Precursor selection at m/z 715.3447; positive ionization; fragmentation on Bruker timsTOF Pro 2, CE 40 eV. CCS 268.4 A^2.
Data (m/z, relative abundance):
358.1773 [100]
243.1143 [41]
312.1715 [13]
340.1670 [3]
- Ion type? [2M+H]+
- Which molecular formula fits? C19H23N3O4
- Propose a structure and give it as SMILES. CC(C)(C)Cc1nc(-c2cccc(C(=O)N3CCCC3C(=O)O)c2)no1
- Title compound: (2R)-1-{3-[5-(2,2-dimethylpropyl)-1,2,4-oxadiazol-3-yl]benzoyl}pyrrolidine-2-carboxylic acid
